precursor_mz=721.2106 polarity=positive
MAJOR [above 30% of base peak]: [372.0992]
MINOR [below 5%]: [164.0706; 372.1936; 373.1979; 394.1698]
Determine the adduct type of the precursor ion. [2M+Na]+. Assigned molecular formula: C16H19N3O4S. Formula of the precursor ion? C32H38N6NaO8S2+. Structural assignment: O=C(O)CC1CCCCN1S(=O)(=O)c1cnn(-c2ccccc2)c1. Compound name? 2-{1-[(1-phenyl-1H-pyrazol-4-yl)sulfonyl]piperidin-2-yl}acetic acid. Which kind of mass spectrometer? Bruker timsTOF Pro 2. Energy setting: 40 eV. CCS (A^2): 266.1.
